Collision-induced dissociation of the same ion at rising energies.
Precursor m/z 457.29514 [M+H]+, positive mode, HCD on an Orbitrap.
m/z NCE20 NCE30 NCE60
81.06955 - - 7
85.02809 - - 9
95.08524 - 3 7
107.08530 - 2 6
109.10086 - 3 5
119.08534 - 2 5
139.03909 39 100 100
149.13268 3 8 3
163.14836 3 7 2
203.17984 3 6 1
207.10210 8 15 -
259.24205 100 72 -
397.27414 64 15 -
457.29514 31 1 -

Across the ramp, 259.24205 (C19H31+) is the base peak at the low end and 139.03909 (C7H7O3+) at the high end.
{"fragments": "397.27414 C26H37O3+, 259.24205 C19H31+, 207.10210 C12H15O3+, 139.03909 C7H7O3+", "formula": "C28H40O5", "smiles": "c1(C)cc(=O)c2c(o1)OC1(C)CCC3C(C)(CCC4C(C)(C)C(OC(C)=O)CCC43C)C1C2", "name": "Chevalone C"}
